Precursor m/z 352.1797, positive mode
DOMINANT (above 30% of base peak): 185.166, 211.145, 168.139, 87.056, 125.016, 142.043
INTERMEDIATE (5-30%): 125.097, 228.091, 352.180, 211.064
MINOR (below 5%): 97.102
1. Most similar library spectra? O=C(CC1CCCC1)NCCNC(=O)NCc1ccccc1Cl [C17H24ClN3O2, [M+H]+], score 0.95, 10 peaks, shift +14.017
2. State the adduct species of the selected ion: [M+H]+
3. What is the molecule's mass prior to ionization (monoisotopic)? 351.1714
4. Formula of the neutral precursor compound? C18H26ClN3O2
5. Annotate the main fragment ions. 211.145 C11H19N2O2+, 185.166 C10H21N2O+, 168.139 C10H18NO+
6. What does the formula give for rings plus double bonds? 7
7. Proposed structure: O=C(CC1CCCCC1)NCCNC(=O)NCc1ccc(Cl)cc1
8. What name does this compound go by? N-[2-({[(4-chlorophenyl)methyl]carbamoyl}amino)ethyl]-2-cyclohexylacetamide
9. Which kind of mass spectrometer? Bruker timsTOF Pro 2
10. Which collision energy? 20 eV
11. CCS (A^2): 195.1
